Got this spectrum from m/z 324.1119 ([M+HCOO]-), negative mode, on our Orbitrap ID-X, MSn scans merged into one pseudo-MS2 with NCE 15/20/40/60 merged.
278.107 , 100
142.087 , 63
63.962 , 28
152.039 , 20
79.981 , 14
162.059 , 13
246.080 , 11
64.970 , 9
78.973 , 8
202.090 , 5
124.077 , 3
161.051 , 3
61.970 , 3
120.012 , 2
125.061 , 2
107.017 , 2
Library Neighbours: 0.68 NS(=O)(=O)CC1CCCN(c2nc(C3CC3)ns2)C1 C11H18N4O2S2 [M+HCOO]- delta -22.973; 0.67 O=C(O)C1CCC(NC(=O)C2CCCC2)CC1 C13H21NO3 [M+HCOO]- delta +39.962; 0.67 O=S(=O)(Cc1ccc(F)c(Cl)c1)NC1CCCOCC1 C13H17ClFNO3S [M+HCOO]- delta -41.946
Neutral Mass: 279.1140
Candidate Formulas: C11H21NO5S (-1.2 ppm), C9H15F2N5O3 (-2.1 ppm), C12H22FNOS2 (+3.6 ppm); 10 CHNOPSFCl formulas within 5 ppm
Formula: C11H21NO5S
Smiles: C1(C(=O)O)CCC(NS(=O)(=O)C(C)COC)CC1
